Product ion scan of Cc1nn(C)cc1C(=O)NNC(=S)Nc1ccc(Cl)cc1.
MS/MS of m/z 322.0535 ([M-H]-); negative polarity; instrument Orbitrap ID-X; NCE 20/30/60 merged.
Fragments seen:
+++, over 30%: 151.0059, 153.0773 [C6H9N4O-], 288.0648
++, 5 to 30%: 135.0668 [C6H7N4-], 322.0525 [C13H13ClN5OS-]
+, up to 5%: 41.9980 [CNO-], 57.0088 [CHN2O-], 57.9751 [CNS-], 107.0607 [C6H7N2-], 115.0294, 163.0616, 191.9960, 195.0335
